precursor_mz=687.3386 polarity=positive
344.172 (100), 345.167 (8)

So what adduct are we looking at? [2M+H]+
Formula: C17H21N5O3
What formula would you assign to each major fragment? 344.172 C17H22N5O3+
Instrument: Bruker timsTOF Pro 2
Collision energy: 20 eV
CCS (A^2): 266.5
